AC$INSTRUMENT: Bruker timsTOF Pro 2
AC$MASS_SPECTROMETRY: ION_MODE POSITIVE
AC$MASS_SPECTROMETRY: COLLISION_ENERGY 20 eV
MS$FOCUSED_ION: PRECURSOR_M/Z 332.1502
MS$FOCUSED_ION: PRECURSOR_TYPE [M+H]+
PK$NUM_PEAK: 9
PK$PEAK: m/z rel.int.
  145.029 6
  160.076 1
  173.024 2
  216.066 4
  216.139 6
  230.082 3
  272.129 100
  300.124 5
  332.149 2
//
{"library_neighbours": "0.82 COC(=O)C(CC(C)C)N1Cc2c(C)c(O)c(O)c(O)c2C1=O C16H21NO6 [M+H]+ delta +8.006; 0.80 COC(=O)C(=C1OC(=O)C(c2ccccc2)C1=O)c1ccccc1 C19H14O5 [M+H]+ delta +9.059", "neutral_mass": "331.1420", "formula": "C18H21NO5", "precursor_ion": "C18H22NO5+", "fragments": "300.124 C17H18NO4+; 272.129 C16H18NO3+; 216.139 C14H18NO+; 216.066 C12H10NO3+; 145.029 C9H5O2+", "smiles": "COC(=O)C(CC(C)C)N(C)C(=O)c1cc2ccccc2c(=O)o1"}
